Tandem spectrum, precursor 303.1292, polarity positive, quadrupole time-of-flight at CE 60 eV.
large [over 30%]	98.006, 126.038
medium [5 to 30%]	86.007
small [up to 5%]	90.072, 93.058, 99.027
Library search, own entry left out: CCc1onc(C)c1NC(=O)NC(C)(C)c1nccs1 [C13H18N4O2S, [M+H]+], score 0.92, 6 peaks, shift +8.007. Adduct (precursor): [M+H]+. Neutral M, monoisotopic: 302.1213. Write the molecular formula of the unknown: C12H19FN4O2S. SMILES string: CCC(NC(=O)NC(C)C(=O)NCCF)c1nccs1.
